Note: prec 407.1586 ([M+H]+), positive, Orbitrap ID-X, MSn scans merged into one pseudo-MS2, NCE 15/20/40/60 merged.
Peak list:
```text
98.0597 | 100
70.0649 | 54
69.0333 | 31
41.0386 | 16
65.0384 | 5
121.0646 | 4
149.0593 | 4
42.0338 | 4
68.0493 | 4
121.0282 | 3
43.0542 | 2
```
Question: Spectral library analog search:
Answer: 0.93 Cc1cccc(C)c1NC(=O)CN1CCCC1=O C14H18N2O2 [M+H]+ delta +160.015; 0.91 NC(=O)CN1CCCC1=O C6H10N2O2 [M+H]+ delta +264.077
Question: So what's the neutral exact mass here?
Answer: 406.1504
Question: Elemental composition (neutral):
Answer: C21H21F3N2O3
Question: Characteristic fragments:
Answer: 70.0649 = pyrrolinium (proline/pyrrolidine immonium)
Question: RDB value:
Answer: 11
Question: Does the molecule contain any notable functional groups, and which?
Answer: amide; lactam; benzene ring; trifluoromethyl
Question: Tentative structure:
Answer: C(=O)(c1ccccc1OCC)N(CN1CCCC1=O)c1cccc(C(F)(F)F)c1
